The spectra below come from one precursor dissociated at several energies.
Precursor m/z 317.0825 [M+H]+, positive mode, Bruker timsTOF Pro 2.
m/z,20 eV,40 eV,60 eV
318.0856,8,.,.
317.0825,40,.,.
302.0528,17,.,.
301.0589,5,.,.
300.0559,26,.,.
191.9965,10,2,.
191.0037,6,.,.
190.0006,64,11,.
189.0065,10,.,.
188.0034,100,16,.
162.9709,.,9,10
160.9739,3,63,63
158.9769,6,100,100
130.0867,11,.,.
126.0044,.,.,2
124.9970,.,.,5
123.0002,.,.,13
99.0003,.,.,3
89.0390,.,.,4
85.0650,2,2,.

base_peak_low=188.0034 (C8H8Cl2N+); base_peak_high=158.9769 (C7H5Cl2+)
Annotated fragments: 300.0559 C14H16Cl2NO2+; 188.0034 C8H8Cl2N+; 158.9769 C7H5Cl2+; 130.0867 C6H12NO2+; 123.0002 C7H4Cl+
Anyone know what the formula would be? C14H18Cl2N2O2
Structure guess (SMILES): C1CC(CNCc2cc(Cl)cc(Cl)c2)(C(N)=O)CCO1
